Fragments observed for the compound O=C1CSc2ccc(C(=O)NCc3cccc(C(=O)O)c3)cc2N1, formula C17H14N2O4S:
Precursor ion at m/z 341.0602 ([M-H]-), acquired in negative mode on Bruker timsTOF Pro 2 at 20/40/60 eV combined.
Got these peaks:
341.061:100[C17H13N2O4S-] 297.071:83[C16H13N2O2S-] 269.076:35[C15H13N2OS-] 267.059:9[C15H11N2OS-] 264.090:18[C16H12N2O2-] 263.083:6[C16H11N2O2-] 164.018:8[C8H6NOS-] 131.038:10[C8H5NO-]
CCS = 178.7
